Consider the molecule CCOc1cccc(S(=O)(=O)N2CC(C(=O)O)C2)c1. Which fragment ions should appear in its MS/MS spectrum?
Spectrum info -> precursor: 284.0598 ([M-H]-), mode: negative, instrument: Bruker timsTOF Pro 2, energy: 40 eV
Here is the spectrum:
64.970[60] "HO2S-";92.026[384] "C6H4O-";93.034[127] "C6H5O-";109.029[1000]
120.013[205] "C3H6NO2S-";121.067[183] "C8H9O-";146.062[84];156.996[331] "C6H5O3S-"
171.000[52] "C6H5NO3S-";185.027[343] "C8H9O3S-";200.038[68] "C8H10NO3S-";240.069[211] "C11H14NO3S-"
Ion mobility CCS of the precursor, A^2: 160.5
